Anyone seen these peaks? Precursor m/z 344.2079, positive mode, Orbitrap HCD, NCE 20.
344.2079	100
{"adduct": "[M+H]+", "formula": "C18H25N5O2", "smiles": "CC(C)(C)C(=O)NCc1nc(-c2ccc(N3CCCCC3)nc2)no1"}
